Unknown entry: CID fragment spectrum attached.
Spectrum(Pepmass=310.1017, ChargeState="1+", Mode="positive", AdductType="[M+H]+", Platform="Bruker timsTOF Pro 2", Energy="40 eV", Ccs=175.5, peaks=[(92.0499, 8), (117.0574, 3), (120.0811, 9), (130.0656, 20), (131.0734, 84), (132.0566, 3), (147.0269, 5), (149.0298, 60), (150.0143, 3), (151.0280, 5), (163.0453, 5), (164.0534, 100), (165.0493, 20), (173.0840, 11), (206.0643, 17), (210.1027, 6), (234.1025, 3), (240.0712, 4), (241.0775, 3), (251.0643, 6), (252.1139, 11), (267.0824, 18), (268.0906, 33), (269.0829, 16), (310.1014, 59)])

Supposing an [M+H]+ ion, M works out to 310.1017 - 1.0073 = 309.0944 Da.
10 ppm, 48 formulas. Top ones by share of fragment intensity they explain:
C14H16FN3O2S -1.0 ppm, 81%
C17H15N3OS +2.7 ppm, 95%
C12H15F4N3S +6.9 ppm, 83%
C10H12FN9S +7.7 ppm, 85%
C14H19N3OS2 -8.2 ppm, 77%
The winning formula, C17H15N3OS, shows a +2.7 ppm deviation and RDBE 12.
Annotated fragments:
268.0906 C15H14N3S+, loss of ketene (C2H2O)
251.0643 C15H11N2S+, loss of C2H5NO
117.0574 C8H7N+, loss of C9H9N2OS
92.0499 C6H6N+, loss of C11H10N2OS
Cleaved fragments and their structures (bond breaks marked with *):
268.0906 *Nc1ccc(-c2nc(-c3ccccn3)sc2C)cc1
251.0643 *c1ccc(-c2nc(-c3ccccn3)sc2C)cc1
92.0499 *Nc1ccc(*)cc1
Answer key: N-{4-[5-methyl-2-(pyridin-2-yl)-1,3-thiazol-4-yl]phenyl}acetamide (C17H15N3OS); SMILES c1ccnc(-c2nc(-c3ccc(NC(C)=O)cc3)c(C)s2)c1
